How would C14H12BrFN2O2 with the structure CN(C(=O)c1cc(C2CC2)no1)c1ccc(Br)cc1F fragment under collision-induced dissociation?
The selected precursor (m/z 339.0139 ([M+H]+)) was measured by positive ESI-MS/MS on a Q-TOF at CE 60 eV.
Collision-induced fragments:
>30% at m/z 123.048 / 154.950 / 160.940 / 201.966 / 214.937.
5-30% at m/z 94.021 / 103.041 / 108.025 / 108.038 / 116.051 / 122.041 / 124.055 / 135.049 / 136.056 / 182.956 / 186.942.
